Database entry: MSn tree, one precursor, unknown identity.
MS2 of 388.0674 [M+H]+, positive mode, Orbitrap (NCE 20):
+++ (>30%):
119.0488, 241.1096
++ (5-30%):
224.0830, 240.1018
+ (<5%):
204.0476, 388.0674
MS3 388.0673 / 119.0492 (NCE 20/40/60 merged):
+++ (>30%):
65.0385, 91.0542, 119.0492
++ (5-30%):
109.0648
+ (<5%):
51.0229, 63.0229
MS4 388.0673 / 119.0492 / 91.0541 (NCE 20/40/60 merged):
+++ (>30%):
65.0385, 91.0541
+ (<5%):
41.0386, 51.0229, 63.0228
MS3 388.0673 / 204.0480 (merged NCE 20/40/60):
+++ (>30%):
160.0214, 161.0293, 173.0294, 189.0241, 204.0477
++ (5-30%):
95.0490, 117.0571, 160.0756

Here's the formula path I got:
C19H18NO4S2+, minus C11H11NO3S2 gives C8H7O+, minus CO gives C7H7+
{"formula": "C19H17NO4S2", "smiles": "COc1ccc(N(C(=O)c2ccccc2C)S(=O)(=O)c2cccs2)cc1"}
